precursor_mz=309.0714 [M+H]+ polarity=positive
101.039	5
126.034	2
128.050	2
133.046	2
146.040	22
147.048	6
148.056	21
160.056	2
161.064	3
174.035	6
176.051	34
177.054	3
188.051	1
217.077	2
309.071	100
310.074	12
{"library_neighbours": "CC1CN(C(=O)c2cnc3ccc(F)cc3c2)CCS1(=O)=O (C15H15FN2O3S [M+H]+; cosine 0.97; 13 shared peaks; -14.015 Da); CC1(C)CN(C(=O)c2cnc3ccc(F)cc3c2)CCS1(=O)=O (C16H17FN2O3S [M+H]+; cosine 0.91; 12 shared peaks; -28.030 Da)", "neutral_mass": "308.0631", "candidate_formulas": "C14H13FN2O3S (+3.4 ppm), C12H21O3PS2 (-9.3 ppm), C12H13ClN6S (+9.8 ppm); 78 CHNOPSFCl formulas within 10 ppm", "formula": "C14H13FN2O3S", "rdbe": "9", "smiles": "N1(C(=O)c2cnc3ccc(F)cc3c2)CCS(=O)(=O)CC1", "instrument": "Bruker timsTOF Pro 2", "collision_energy": "20/40/60 eV combined", "ccs": "168.0"}
